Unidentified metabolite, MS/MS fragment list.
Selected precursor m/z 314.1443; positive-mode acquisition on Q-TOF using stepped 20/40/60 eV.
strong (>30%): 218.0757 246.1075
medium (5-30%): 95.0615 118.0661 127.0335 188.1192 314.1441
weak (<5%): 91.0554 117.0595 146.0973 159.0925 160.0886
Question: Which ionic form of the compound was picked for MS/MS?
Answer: [M+H]+
Question: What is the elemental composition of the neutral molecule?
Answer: C16H19N5S
Question: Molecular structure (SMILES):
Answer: CCn1c(SCCn2ccnc2)nnc1-c1ccc(C)cc1
